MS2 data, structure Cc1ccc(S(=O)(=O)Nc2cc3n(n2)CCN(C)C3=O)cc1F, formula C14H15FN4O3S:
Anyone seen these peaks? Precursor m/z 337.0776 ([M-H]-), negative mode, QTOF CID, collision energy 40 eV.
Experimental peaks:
- s [> 30 %]: 109.0460 [C7H6F-]; 165.0786 [C7H9N4O-]; 173.0079 [C7H6FO2S-]; 337.0771 [C14H14FN4O3S-]
- m [5–30 %]: 89.0399 [C7H5-]; 125.0404
- w [≤ 5 %]: 164.0697
CCS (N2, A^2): 246.1
